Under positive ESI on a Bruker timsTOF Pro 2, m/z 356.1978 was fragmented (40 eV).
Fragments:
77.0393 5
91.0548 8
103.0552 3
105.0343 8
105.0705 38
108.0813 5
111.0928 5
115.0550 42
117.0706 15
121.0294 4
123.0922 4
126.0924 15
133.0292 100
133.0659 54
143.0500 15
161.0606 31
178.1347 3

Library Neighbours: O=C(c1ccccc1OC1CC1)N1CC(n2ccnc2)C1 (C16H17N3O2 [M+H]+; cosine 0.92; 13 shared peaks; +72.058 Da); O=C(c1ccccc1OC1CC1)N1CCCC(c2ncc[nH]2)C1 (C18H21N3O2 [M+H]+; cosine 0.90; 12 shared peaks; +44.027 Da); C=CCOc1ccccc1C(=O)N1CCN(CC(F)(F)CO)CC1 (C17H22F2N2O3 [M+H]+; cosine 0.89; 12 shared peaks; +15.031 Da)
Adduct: [M+H]+
Formula: C20H25N3O3
Precursor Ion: C20H26N3O3+
Groups: amide; benzene ring; pyrazole
Smiles: Cc1nn(C)c(C)c1C1OCCC1NC(=O)c1ccccc1OC1CC1
Name: 2-cyclopropoxy-N-[(2R,3S)-2-(1,3,5-trimethyl-1H-pyrazol-4-yl)oxolan-3-yl]benzamide
